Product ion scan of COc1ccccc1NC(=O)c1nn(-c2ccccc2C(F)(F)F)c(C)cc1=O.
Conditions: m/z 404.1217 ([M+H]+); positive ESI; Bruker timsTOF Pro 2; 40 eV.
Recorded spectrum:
132.0448	2
159.0557	5
186.0532	3
199.0614	5
205.0581	4
212.0324	5
225.0642	5
227.0562	21
253.0590	100
281.0543	6
386.1124	25
